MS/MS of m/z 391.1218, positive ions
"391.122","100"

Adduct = [M+H]+
Candidate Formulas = C17H24Cl2F4O (+1.3 ppm), C21H18N4O2S (-1.3 ppm), C16H18F4N4OS (+2.0 ppm), C15H20ClF5N2O2 (+3.0 ppm), C12H18F4N4O6 (-4.4 ppm); 78 CHNOPSFCl formulas within 5 ppm
Formula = C21H18N4O2S
Instrument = Orbitrap ID-X
Collision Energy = NCE 20
